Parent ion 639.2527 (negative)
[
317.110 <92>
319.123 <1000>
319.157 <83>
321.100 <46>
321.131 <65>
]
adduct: [2M-H]-
formula: C17H21ClN2O2
instrument: Bruker timsTOF Pro 2
collision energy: 20 eV
ccs: 241.3
